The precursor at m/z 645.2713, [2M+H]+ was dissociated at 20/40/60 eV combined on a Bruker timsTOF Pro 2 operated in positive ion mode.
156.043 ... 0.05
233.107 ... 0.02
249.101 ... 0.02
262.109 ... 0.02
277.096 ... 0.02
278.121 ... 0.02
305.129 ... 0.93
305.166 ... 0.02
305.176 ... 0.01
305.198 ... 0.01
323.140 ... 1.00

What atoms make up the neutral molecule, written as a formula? C19H18N2O3. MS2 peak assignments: 323.140 C19H19N2O3+; 305.129 C19H17N2O2+; 156.043 C10H6NO+. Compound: N-[4-ethoxy-3-(hydroxymethyl)phenyl]isoquinoline-4-carboxamide. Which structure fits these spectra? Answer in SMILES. OCc1cc(NC(=O)c2cncc3ccccc23)ccc1OCC.
